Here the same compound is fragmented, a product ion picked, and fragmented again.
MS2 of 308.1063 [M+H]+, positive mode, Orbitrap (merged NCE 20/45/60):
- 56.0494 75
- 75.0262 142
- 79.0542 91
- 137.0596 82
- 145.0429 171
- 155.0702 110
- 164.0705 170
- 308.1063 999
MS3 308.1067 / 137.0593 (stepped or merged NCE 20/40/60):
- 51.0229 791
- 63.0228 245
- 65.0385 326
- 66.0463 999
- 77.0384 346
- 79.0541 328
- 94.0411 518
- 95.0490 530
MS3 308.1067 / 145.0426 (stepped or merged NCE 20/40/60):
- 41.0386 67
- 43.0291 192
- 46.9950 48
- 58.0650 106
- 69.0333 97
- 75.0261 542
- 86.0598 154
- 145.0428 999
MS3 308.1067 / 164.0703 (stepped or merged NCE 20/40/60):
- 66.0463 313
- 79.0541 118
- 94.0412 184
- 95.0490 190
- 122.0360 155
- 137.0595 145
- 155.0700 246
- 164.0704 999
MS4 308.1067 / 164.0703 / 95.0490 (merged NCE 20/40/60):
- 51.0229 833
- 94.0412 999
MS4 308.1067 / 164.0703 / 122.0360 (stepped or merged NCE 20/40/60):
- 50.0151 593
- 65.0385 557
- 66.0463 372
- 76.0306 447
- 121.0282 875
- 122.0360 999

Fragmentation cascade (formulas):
C14H18N3O3S+, minus C6H9N3OS gives C8H9O2+
C14H18N3O3S+, minus C9H9NO2 gives C5H9N2OS+
C14H18N3O3S+, minus C5H8N2OS gives C9H10NO2+, minus C3H3NO gives C6H7O+
C14H18N3O3S+, minus C5H8N2OS gives C9H10NO2+, minus C2H4N gives C7H6O2+
- What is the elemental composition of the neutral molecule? C14H17N3O3S
- Best-matching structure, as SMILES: COc1ccc(C=NNC2=NC(=O)C(C)(C)S2)cc1OC
